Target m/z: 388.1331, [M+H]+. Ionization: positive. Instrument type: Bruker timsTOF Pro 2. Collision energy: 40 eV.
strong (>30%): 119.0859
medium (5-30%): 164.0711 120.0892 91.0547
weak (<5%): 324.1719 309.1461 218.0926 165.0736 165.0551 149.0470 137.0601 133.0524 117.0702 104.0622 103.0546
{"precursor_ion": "C19H22N3O4S+", "fragments": "119.0859 C9H11+, 91.0547 C7H7+", "diagnostic_ions": "91.0547 = benzyl/tropylium", "formula": "C19H21N3O4S", "groups": "methoxy, benzene ring", "smiles": "COc1ccc(-c2nnc(S(=O)(=O)Cc3cc(C)cc(C)c3)[nH]2)c(OC)c1"}
